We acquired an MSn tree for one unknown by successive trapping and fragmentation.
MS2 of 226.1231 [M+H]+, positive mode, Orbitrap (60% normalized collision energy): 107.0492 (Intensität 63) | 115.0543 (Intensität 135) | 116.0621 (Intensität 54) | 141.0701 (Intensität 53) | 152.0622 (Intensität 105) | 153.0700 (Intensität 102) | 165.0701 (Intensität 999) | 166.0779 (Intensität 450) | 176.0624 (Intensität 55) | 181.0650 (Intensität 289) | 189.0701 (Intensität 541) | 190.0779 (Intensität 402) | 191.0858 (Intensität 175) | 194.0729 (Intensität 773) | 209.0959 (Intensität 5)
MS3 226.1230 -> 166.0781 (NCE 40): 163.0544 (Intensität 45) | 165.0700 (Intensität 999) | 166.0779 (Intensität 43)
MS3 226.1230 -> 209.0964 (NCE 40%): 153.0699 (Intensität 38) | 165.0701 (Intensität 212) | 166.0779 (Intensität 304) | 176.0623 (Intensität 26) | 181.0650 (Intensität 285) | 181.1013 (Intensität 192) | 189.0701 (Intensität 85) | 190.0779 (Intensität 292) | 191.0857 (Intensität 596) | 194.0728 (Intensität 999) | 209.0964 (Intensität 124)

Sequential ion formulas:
C15H16NO+ -(C2H6NO)-> C13H10+
C15H16NO+ -(H3N)-> C15H13O+
1. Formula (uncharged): C15H15NO
2. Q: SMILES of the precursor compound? NC1CC1c1ccc(-c2cccc(O)c2)cc1
3. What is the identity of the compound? OG-L002
